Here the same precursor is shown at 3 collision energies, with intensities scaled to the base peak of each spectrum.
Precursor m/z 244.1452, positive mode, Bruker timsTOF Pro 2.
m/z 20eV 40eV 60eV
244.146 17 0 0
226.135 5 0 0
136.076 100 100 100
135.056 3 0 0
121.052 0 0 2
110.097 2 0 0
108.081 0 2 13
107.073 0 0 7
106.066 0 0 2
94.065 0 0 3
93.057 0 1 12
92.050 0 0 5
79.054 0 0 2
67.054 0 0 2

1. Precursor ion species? [M+H]+
2. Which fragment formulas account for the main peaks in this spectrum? 136.076 C8H10NO+, 108.081 C7H10N+, 93.057 C6H7N+
3. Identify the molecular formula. C14H17N3O
4. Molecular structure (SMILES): N(C(=O)c1cc(C)n(C)c1C)c1cccc(C)n1
